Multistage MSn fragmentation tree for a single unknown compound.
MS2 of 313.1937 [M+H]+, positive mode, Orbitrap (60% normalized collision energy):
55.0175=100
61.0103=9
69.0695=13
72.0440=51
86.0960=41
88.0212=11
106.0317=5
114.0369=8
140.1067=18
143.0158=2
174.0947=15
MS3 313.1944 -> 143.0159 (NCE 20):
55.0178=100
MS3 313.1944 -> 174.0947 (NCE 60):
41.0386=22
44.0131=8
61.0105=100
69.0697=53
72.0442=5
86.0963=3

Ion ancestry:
C16H29N2O2S+ -(C10H22N2)-> C6H7O2S+
C16H29N2O2S+ -(C8H13NO)-> C8H16NOS+
FORMULA: C16H28N2O2S
SMILES: O=C(CCSCCC(=O)NC1CCCC1)NC1CCCC1
